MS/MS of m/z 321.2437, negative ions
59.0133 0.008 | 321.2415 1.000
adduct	[M-H]-
candidate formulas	C20H34O3 (+0.6 ppm), C18H36F2S (+1.2 ppm), C17H35FO4 (-3.0 ppm), C15H35ClN4O (+3.2 ppm); 6 CHNOPSFCl formulas within 5 ppm
formula	C20H34O3
instrument	Orbitrap ID-X
collision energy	20% (normalized)
